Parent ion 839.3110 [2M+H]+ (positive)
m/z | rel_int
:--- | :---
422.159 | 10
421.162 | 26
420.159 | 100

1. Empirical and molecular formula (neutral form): C20H25N3O5S
2. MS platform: Bruker timsTOF Pro 2
3. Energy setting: 20 eV
4. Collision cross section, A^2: 278.2
